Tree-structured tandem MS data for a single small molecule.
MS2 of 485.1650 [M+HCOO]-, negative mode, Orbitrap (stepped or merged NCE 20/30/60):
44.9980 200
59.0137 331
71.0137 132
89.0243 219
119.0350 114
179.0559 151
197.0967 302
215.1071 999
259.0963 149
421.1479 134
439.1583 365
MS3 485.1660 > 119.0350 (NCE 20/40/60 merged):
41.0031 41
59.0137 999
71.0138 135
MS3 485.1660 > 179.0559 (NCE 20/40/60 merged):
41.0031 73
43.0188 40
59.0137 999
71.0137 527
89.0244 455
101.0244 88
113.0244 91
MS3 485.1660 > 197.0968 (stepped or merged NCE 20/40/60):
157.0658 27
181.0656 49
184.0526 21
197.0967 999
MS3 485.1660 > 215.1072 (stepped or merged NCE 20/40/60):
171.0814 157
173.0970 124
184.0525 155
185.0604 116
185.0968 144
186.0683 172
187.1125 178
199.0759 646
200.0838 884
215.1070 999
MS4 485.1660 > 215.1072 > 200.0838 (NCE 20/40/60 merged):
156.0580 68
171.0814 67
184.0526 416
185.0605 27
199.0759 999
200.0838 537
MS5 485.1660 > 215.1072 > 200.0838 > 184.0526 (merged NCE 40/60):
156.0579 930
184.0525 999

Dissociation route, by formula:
C22H29O12- -(C18H22O8)-> C4H7O4-
C22H29O12- -(C16H18O6)-> C6H11O6-
C22H29O12- -(C8H16O11)-> C14H13O-
C22H29O12- -(C8H14O10)-> C14H15O2- -(CH3)-> C13H12O2- -(CH4)-> C12H8O2-
Question: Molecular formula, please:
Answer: C21H28O10
Question: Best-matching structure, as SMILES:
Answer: CC1=C2C(=O)C=C(COC3OC(CO)C(O)C(O)C3O)C2C2OC(=O)C(C)C2C(O)C1
Question: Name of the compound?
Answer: Cichorioside B
Question: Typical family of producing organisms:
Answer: Asteraceae
